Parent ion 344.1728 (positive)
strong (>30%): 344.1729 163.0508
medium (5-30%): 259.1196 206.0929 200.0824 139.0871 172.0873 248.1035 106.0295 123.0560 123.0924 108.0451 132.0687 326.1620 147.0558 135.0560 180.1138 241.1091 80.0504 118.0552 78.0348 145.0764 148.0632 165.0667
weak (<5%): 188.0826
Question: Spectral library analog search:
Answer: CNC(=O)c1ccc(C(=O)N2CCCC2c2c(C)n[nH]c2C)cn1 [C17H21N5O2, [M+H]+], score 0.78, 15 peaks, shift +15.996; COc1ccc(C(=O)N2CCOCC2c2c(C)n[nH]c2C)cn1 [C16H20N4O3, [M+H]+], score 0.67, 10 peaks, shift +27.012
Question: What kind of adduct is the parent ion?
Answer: [M+H]+
Question: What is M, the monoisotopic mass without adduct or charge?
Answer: 343.1644
Question: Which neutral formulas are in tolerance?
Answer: C17H21N5O3 (+3.2 ppm), C11H23F2N5O5 (-3.5 ppm), C15H31Cl2NO3 (-7.5 ppm), C14H22F5N3O (-8.1 ppm); 41 CHNOPSFCl formulas within 10 ppm
Question: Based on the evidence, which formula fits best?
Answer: C17H21N5O3
Question: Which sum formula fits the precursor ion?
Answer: C17H22N5O3+
Question: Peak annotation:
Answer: 259.1196 C13H15N4O2+; 206.0929 C10H12N3O2+; 163.0508 C8H7N2O2+
Question: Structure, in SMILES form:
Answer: CNC(=O)c1ccc(C(=O)N2CCOCC2c2c(C)n[nH]c2C)cn1
Question: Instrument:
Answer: Bruker timsTOF Pro 2
Question: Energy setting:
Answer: 20/40/60 eV combined
